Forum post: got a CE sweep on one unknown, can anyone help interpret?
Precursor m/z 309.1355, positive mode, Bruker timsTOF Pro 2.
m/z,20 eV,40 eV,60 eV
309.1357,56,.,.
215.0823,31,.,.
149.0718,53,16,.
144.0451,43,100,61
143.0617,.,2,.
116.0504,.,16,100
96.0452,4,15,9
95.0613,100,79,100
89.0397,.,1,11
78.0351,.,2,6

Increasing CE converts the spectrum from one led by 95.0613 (C5H7N2+) to one led by 116.0504 (C8H6N+).
Adduct	[M+H]+
Fragments	215.0823 C12H11N2O2+, 149.0718 C8H9N2O+, 144.0451 C9H6NO+, 116.0504 C8H6N+, 95.0613 C5H7N2+
Formula	C17H16N4O2
Smiles	O=C(CCNC(=O)c1ccc2[nH]ccc2c1)Nc1ccncc1
